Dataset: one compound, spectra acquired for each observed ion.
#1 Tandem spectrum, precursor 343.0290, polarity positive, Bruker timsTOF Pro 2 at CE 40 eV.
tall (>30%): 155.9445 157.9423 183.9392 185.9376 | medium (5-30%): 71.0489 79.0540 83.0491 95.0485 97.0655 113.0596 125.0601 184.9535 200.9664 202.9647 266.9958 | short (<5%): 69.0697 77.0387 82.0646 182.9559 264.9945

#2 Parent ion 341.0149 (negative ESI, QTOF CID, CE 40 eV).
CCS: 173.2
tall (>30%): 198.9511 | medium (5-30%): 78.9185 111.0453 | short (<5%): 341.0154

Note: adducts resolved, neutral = 342.0217 from 343.0290 as [M+H]+, 342.0222 from 341.0149 as [M-H]-.
FORMULA: C13H15BrN2O4
FRAGMENTS: from the [M+H]+ precursor, 200.9664 C6H6BrN2O+; 183.9392 C6H3BrNO+; 155.9445 C5H3BrN+; 113.0596 C6H9O2+; 71.0489 C4H7O+
SMILES: O=C(O)CC1(NC(=O)c2ccc(Br)cn2)CCOCC1
